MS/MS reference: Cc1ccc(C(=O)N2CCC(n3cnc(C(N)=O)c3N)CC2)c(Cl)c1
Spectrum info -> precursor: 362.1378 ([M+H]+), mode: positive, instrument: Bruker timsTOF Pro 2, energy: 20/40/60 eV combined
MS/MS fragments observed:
#1 153.0110=999 [C8H6ClO+]
#2 345.1123=575 [C17H18ClN4O2+]
#3 125.0157=148 [C7H6Cl+]
#4 236.0843=85 [C13H15ClNO+]
#5 362.1384=30 [C17H21ClN5O2+]
#6 89.0392=23 [C7H5+]
#7 110.0351=20 [C4H4N3O+]
